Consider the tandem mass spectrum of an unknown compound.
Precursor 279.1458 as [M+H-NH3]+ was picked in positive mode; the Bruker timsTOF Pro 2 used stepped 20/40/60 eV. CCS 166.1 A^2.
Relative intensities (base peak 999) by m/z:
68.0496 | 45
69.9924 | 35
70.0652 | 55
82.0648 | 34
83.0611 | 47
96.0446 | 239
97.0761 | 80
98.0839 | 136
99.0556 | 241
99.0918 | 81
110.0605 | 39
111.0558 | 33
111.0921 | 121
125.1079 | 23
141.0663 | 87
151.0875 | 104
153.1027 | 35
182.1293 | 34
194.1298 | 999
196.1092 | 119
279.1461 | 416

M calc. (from [M+H-NH3]+): 279.1458 + 16.0193 = 295.1651 Da
Entry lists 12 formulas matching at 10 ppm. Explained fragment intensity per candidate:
C10H22FN5O4 -1.7 ppm, 50%
C13H21N5O3 +2.1 ppm, 97%
C8H22ClN9O +5.0 ppm, 91%
The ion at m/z 69.9924 discriminates the candidates: C13H21N5O3 gives C2NO2+, while C8H22ClN9O offers no subformula.
Fragment-based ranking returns C13H21N5O3; error = +2.1 ppm, RDBE = 6.
Product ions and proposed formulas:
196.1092 C9H14N3O2+, loss of C4H5NO
194.1298 C10H16N3O+, loss of C3H3NO2
151.0875 C8H11N2O+, loss of C5H8N2O2
111.0921 C6H11N2+, loss of C7H8N2O3
99.0556 C4H7N2O+, loss of C9H12N2O2
98.0839 C5H10N2+, loss of C8H9N2O3
96.0446 C5H6NO+, loss of C8H13N3O2
Parts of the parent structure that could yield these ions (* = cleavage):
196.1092 *CN1CCN(CCC(=O)NC(*)=O)CC1
194.1298 *CN1CCN(Cc2cc(C)no2)CC1
96.0446 *Cc1cc(C)no1
The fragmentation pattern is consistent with Cc1cc(CN2CCN(CCC(=O)NC(N)=O)CC2)on1, formula C13H21N5O3.
